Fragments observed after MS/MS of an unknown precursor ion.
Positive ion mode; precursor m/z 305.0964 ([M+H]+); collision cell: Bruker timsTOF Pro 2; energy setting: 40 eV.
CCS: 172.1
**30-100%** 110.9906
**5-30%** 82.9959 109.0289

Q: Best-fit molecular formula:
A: C15H16N2O3S
Q: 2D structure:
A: Cc1ccc(C(=O)N2CCN(C(=O)c3ccsc3)CC2)o1
